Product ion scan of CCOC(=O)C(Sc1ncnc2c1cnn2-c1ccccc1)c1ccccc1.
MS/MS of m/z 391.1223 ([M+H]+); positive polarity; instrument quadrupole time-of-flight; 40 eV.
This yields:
BIG PEAKS [above 30% of base peak] at m/z 79.054 [C6H7+] 91.054 [C7H7+] 107.049 [C7H7O+] 135.044 [C8H7O2+].
MID-SIZE PEAKS [5-30%] at m/z 77.038 [C6H5+] 135.081 [C9H11O+] 163.076 [C10H11O2+] 317.087 [C18H13N4S+].
SMALL PEAKS [below 5%] at m/z 121.011 [C7H5S+] 284.107.
Collision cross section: 191.7
